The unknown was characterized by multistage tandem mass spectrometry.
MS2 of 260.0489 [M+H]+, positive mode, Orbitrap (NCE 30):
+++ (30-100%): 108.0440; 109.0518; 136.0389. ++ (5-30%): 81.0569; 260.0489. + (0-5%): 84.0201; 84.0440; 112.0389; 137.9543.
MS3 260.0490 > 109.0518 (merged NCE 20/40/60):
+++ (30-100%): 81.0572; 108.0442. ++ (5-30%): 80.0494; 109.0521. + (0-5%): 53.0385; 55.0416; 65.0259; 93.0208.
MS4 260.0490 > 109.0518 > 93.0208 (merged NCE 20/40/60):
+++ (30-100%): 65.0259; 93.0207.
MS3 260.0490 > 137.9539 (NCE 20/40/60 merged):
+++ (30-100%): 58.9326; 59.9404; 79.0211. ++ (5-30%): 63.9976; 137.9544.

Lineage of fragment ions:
C12H10N3O2S+ -(C6H3N2OS)-> C6H7NO+ -(CH4)-> C5H3NO+
{"formula": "C12H9N3O2S", "smiles": "Cn1c(-c2nc(-c3ccsc3)no2)cccc1=O"}
